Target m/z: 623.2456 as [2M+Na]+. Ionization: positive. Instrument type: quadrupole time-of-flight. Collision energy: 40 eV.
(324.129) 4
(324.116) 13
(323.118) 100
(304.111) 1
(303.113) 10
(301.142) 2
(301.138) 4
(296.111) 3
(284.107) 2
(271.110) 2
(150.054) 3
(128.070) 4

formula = C14H18F2N2O3
fragments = 323.118 C14H18F2N2NaO3+; 150.054 C8H8NO2+; 128.070 C6H10NO2+
smiles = O=C(NCc1ccccc1OC(F)F)N1CCC(O)CC1
